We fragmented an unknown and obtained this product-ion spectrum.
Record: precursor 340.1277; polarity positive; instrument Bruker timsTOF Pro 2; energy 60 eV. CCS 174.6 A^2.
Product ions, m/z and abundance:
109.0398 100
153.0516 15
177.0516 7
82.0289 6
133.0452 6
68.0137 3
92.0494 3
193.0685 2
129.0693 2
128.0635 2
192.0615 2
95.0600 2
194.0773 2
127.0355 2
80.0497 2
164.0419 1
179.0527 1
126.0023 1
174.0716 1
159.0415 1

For [M+H]+ the neutral molecule weighs 340.1277 - 1.0073 = 339.1204.
For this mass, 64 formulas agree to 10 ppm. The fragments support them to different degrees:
C11H14FN9O3 +0.2 ppm, 99%
C9H16F3N9S +0.8 ppm, 99%
C16H16F3N3O2 +2.8 ppm, 100%
C14H13N9O2 +3.5 ppm, 98%
C16H19F2N3OS -3.7 ppm, 100%
Peak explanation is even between C16H16F3N3O2 and C16H19F2N3OS. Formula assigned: C16H16F3N3O2 (+2.8 ppm, RDBE 9).
Observed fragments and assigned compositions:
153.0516 C9H7F2+, loss of C7H10FN3O2
133.0452 C9H6F+, loss of C7H11F2N3O2
109.0398 C5H5N2O+, loss of C11H12F3NO
82.0289 C4H4NO+, loss of C12H13F3N2O
Which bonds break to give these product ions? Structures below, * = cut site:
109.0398 *C(=O)c1cn[nH]c1C
82.0289 *C1CC(O)CN1*
Which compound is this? 1-(5-methyl-1H-pyrazole-4-carbonyl)-5-[3-(trifluoromethyl)phenyl]pyrrolidin-3-ol, C16H16F3N3O2, SMILES Cc1[nH]ncc1C(=O)N1CC(O)CC1c1cccc(C(F)(F)F)c1.
